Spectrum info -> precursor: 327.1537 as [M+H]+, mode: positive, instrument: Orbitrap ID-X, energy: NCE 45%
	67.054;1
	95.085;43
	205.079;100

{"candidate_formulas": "C24H19F (-2.0 ppm), C11H24ClFN6S (+2.6 ppm), C19H22N2OS (+3.5 ppm); 20 CHNOPSFCl formulas within 5 ppm", "formula": "C19H22N2OS", "precursor_ion": "C19H23N2OS+", "smiles": "CCc1ccc(-c2csc(NC(=O)C3CC4CCC3C4)n2)cc1"}
